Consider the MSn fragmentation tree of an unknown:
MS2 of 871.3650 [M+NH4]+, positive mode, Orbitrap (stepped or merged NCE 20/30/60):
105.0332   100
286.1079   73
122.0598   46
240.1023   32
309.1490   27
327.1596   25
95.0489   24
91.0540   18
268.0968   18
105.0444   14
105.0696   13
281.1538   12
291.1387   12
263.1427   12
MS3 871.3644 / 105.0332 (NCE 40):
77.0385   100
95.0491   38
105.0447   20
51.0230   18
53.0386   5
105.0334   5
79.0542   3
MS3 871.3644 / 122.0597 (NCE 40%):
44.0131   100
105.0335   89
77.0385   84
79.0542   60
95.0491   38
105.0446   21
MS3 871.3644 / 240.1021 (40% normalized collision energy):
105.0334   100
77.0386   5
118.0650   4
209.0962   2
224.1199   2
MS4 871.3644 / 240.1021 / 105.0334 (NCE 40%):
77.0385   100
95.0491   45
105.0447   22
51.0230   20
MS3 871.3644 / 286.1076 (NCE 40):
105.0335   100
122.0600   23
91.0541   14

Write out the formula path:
C47H55N2O14+, minus C40H50N2O13 gives C7H5O+
C47H55N2O14+, minus C40H47NO13 gives C7H8NO+
C47H55N2O14+, minus C32H41NO12 gives C15H14NO2+, minus C8H9NO gives C7H5O+
C47H55N2O14+, minus C31H39NO10 gives C16H16NO4+
- Top-ranked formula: C47H51NO14
- Structural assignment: CC(=O)OC1C(=O)C2(C)C(O)CC3OCC3(OC(C)=O)C2C(OC(=O)c2ccccc2)C2(O)CC(OC(=O)C(O)C(NC(=O)c3ccccc3)c3ccccc3)C(C)=C1C2(C)C
- Most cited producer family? Taxaceae
